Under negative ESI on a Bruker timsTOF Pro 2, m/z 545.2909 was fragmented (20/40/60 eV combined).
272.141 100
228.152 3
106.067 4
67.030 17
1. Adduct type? [2M-H]-
2. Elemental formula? C15H19N3O2
3. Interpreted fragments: 272.141 C15H18N3O2-, 228.152 C14H18N3-, 106.067 C7H8N-, 67.030 C3H3N2-
4. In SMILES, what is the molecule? Cc1cc(NC(C)CCn2cccn2)cc(C(=O)O)c1
